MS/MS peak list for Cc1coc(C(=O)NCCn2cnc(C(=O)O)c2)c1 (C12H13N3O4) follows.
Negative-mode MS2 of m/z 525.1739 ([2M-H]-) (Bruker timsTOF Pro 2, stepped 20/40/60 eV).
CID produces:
LOW ABUNDANCE, 0-5%: 67.031 [C3H3N2-],191.082 | LESS ABUNDANT, 5-30%: 218.094 [C11H12N3O2-] | ABUNDANT, 30-100%: 111.020 [C4H3N2O2-],262.084 [C12H12N3O4-]
Ion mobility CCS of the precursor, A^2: 207.7
